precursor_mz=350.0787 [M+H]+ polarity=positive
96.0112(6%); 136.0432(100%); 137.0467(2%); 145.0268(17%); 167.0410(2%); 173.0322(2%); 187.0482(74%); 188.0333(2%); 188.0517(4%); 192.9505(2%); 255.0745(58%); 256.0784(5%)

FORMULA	C13H14F3N3O3S
PRECURSOR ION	C13H15F3N3O3S+
FRAGMENTS	255.0745 C12H10F3N2O+; 187.0482 C8H6F3N2+; 145.0268 C7H4F3+; 136.0432 C4H10NO2S+; 96.0112 CH6NO2S+
SMILES	CC(C)(NS(C)(=O)=O)c1nc(-c2cccc(C(F)(F)F)c2)no1
INSTRUMENT	Bruker timsTOF Pro 2
COLLISION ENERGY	40 eV
CCS	174.1
